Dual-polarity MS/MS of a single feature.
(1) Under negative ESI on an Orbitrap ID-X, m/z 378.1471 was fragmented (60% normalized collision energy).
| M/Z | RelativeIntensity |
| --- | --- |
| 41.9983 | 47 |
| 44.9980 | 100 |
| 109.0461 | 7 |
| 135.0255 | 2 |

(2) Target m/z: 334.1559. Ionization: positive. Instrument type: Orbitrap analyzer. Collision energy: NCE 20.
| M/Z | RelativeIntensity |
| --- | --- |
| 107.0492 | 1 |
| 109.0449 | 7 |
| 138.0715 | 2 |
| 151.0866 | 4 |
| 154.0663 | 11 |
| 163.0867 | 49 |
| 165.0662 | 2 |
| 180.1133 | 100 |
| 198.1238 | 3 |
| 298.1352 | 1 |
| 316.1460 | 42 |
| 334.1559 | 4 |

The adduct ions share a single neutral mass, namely 333.1489 from 378.1471 as [M+HCOO]-, 333.1486 from 334.1559 as [M+H]+.
{"formula": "C17H20FN3O3", "fragments": "from the [M+H]+ precursor, 316.1460 C17H19FN3O2+, 180.1133 C9H14N3O+, 163.0867 C9H11N2O+, 154.0663 C8H9FNO+, 109.0449 C7H6F+", "smiles": "Cc1noc(C2CC(O)C(CNC(=O)Cc3ccc(F)cc3)C2)n1"}
